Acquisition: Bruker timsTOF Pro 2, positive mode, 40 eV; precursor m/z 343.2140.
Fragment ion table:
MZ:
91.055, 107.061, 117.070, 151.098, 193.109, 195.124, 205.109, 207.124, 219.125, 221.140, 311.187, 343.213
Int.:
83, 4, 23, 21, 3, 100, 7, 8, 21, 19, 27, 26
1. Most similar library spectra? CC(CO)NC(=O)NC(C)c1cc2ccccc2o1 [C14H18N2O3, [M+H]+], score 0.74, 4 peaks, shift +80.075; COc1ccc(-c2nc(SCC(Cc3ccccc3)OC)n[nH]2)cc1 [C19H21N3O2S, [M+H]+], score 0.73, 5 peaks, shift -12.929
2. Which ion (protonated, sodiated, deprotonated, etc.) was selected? [M+H]+
3. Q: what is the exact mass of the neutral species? 342.2056
4. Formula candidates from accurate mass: C12H26N10S (+1.3 ppm), C17H31N2O3P (-1.5 ppm), C18H31ClN2O2 (-2.0 ppm), C19H26N4O2 (+3.4 ppm), C9H24F2N10O2 (+4.5 ppm); 32 CHNOPSFCl formulas within 10 ppm
5. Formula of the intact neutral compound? C19H26N4O2
6. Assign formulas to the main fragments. 311.187 C18H23N4O+, 221.140 C11H17N4O+, 219.125 C11H15N4O+, 207.124 C10H15N4O+, 195.124 C9H15N4O+, 151.098 C7H11N4+, 117.070 C9H9+, 91.055 C7H7+
7. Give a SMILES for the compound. COCC(Cc1ccccc1)N(C)c1cc(N2CCOCC2)ncn1
